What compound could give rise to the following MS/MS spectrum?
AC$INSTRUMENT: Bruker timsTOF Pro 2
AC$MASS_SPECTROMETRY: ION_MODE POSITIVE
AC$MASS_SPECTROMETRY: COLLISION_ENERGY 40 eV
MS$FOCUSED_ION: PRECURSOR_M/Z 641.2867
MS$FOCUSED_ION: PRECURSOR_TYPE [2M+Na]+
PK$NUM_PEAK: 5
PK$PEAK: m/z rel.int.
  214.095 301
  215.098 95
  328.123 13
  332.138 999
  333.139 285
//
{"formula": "C18H19N3O2", "smiles": "c1(C(=O)N2CCCC2c2ccc(CC)o2)n[nH]c2ccccc12", "name": "3-[2-(5-ethylfuran-2-yl)pyrrolidine-1-carbonyl]-1H-indazole"}
